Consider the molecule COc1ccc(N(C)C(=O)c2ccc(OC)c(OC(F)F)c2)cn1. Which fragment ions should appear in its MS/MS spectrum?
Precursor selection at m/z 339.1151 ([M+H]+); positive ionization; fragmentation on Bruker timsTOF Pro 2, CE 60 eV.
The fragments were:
mz,intensity
201.0370,999
149.0479,863
151.0398,843
137.0715,840
110.0173,704
133.0528,637
200.0710,566
164.0712,500
95.0300,463
123.0485,453
214.0685,445
197.0719,351
CCS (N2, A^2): 176.9
